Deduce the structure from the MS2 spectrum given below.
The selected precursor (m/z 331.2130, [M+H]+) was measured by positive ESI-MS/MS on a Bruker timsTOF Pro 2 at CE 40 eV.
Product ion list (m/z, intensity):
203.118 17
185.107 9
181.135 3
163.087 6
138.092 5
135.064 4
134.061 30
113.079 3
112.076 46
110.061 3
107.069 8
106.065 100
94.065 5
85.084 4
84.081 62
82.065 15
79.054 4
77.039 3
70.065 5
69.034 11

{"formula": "C18H26N4O2", "groups": "amide, tertiary amine, pyridine, pyrrolidine", "smiles": "C1CN(C)CC1C(=O)NCC1CCN1C(=O)c1cc(C)cc(C)n1"}
